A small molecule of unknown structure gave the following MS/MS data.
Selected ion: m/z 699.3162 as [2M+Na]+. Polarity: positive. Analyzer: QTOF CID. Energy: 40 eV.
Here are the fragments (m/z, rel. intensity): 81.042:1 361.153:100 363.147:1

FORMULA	C20H22N2O3
SMILES	COc1ccc(C(N)=O)cc1NC(=O)CC1CCCc2ccccc21
